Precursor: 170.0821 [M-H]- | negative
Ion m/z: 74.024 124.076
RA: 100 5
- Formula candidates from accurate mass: C8H13NO3 (-1.0 ppm)
- Neutral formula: C8H13NO3
- Assign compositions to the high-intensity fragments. 74.024 C2H4NO2-
- Signature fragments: 74.024 = glycinate
- Which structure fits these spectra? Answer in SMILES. O=C(O)CNC(=O)C1CCCC1
- MS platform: Orbitrap ID-X
- CE: 60% (normalized)
